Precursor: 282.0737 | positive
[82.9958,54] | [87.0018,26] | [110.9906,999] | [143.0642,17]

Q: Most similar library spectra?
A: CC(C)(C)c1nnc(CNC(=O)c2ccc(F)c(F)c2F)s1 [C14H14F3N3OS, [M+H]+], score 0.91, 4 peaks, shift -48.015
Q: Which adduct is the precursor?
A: [M+H]+
Q: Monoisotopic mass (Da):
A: 281.0657
Q: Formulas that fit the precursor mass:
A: C12H15N3OS2 (+2.7 ppm), C9H11ClF3N5 (+3.3 ppm), C11H11F4NO3 (-3.9 ppm), C7H7F4N7O (+5.7 ppm); 42 CHNOPSFCl formulas within 10 ppm
Q: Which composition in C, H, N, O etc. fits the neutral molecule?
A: C12H15N3OS2
Q: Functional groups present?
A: amide, thiophene
Q: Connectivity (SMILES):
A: c1cc(C(=O)NCc2nnc(C(C)(C)C)s2)cs1
Q: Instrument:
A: Bruker timsTOF Pro 2
Q: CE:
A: 40 eV
Q: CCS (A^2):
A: 166.9
